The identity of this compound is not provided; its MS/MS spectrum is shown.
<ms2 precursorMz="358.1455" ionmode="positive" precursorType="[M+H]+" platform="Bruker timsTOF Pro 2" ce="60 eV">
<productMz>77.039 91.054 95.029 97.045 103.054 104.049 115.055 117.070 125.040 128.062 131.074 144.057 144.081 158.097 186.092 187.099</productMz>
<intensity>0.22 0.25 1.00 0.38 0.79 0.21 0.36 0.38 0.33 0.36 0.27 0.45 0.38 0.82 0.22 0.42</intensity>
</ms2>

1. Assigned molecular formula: C20H20FNO4
2. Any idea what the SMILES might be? O=C(COc1ccc(F)cc1)N1CCC(C(=O)O)(c2ccccc2)CC1
